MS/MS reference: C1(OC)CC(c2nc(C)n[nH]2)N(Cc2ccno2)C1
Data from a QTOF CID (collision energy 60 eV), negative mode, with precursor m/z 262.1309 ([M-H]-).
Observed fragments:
over 30%: m/z 107.037 [C4H3N4-], 108.057 [C5H6N3-], 136.052 [C6H6N3O-]
5 to 30%: m/z 81.045 [C4H5N2-], 82.040 [C3H4N3-], 90.035, 96.056 [C4H6N3-], 104.038 [C6H4N2-], 105.043, 105.046 [C6H5N2-], 108.046 [C6H6NO-], 122.076, 130.053 [C8H6N2-], 131.060 [C8H7N2-], 145.051 [C7H5N4-], 159.068 [C8H7N4-]
CCS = 162.0
